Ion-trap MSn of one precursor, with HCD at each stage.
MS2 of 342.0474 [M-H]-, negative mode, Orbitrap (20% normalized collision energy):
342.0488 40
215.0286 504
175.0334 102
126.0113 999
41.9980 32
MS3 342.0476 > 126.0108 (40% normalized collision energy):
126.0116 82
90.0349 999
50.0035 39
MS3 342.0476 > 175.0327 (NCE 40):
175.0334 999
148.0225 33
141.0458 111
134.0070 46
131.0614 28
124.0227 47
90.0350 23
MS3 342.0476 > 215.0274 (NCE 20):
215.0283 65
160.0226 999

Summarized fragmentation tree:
C17H13ClN3OS- -(C11H8N2OS)-> C6H5ClN-
Based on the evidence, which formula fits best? C17H14ClN3OS
Structure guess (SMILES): O=C(NCc1ccnc(-c2cccs2)c1)Nc1ccccc1Cl
